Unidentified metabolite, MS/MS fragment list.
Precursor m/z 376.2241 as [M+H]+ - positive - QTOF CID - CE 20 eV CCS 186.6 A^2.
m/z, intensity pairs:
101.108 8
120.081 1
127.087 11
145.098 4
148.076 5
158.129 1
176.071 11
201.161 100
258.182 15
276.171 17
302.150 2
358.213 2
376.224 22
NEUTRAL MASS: 375.2158
PRECURSOR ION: C20H30N3O4+
FORMULA: C20H29N3O4
RDBE: 8
SMILES: c1ccc(CC(=O)NCC(=O)N2CCCN(C(=O)OCC(C)C)CC2)cc1
NAME: 2-methylpropyl 4-[2-(2-phenylacetamido)acetyl]-1,4-diazepane-1-carboxylate
